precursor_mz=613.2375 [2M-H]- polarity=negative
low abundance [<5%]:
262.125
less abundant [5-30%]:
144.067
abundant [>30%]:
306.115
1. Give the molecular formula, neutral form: C16H18FNO4
2. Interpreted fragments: 306.115 C16H17FNO4-; 144.067 C6H10NO3-
3. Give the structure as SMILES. CC1CN(C(=O)C2CCc3cc(F)ccc32)CC(C(=O)O)O1
4. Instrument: Bruker timsTOF Pro 2
5. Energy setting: stepped 20/40/60 eV
6. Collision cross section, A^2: 243.7
